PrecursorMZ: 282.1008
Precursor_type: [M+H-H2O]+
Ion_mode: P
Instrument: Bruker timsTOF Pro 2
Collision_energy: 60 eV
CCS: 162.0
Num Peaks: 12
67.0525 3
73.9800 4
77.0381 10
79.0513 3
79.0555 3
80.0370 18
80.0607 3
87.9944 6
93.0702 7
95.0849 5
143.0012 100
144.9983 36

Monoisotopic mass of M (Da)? 299.1037. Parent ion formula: C13H17ClN3O2+. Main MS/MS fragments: 143.0012 C5H4ClN2O+; 80.0370 C4H4N2+; 77.0381 C6H5+. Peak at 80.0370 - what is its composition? C4H4N2+. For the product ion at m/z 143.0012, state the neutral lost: C8H13NO. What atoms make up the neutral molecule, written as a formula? C13H18ClN3O3. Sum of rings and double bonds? 6. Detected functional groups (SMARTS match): carboxylic acid, amide, pyrazole, aryl chloride. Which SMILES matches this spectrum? C1CCCCC1(CC(=O)O)NC(=O)c1nn(C)cc1Cl. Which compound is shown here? 2-[1-(4-chloro-1-methyl-1H-pyrazole-3-amido)cyclohexyl]acetic acid.
